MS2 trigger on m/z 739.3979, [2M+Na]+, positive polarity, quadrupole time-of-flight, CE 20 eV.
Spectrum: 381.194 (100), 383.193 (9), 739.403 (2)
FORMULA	C16H30N4O3S
